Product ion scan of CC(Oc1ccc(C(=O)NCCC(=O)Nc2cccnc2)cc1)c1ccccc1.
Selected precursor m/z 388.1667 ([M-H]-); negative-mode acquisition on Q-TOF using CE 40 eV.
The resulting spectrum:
<pre>
93.046=999 (C5H5N2-)
162.056=688 (C9H8NO2-)
147.057=519 (C8H7N2O-)
148.041=355 (C8H6NO2-)
135.033=280 (C7H5NO2-)
120.022=176
136.040=173 (C7H6NO2-)
92.027=162
118.029=20 (C7H4NO-)
</pre>
Collision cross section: 202.9
